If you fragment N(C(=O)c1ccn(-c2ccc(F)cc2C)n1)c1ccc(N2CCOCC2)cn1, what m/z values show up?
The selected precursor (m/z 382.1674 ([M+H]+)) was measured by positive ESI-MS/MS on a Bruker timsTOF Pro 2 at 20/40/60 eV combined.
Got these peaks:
{"peaks": [
  {"mz": 92.050, "intensity": 33},
  {"mz": 119.061, "intensity": 23},
  {"mz": 135.050, "intensity": 34},
  {"mz": 135.092, "intensity": 21, "annotation": "C8H11N2+"},
  {"mz": 146.041, "intensity": 23, "annotation": "C9H5FN+"},
  {"mz": 148.057, "intensity": 69},
  {"mz": 160.044, "intensity": 159, "annotation": "C9H5FN2+"},
  {"mz": 163.087, "intensity": 177},
  {"mz": 203.062, "intensity": 746, "annotation": "C11H8FN2O+"},
  {"mz": 229.109, "intensity": 45},
  {"mz": 364.158, "intensity": 154, "annotation": "C20H19FN5O+"},
  {"mz": 382.169, "intensity": 999, "annotation": "C20H21FN5O2+"}
]}
CCS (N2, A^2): 199.9
